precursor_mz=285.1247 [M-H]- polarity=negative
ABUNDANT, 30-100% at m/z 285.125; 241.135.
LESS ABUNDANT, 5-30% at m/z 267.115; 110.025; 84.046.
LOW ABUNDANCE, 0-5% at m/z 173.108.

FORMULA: C16H18N2O3
SMILES: Cc1ccc2c(CCNC(=O)C3CC3C(=O)O)c[nH]c2c1
INSTRUMENT: Bruker timsTOF Pro 2
COLLISION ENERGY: 20 eV
CCS: 166.7
